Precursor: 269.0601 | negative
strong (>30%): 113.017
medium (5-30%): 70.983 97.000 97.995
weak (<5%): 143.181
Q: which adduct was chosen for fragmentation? [M-H]-. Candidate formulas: C11H14N2O4S (-0.2 ppm), C11H11F5O2 (-2.0 ppm), C15H6N6 (+7.3 ppm), C7H7F5N6 (+7.9 ppm); 39 CHNOPSFCl formulas within 10 ppm. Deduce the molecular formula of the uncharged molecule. C11H14N2O4S. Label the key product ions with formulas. 113.017 C4H5N2S-; 97.000 C4H3NS-. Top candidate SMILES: O=C(O)c1csc(CNC(=O)C2CCCCO2)n1. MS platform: Bruker timsTOF Pro 2. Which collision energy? 60 eV. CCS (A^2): 184.2.
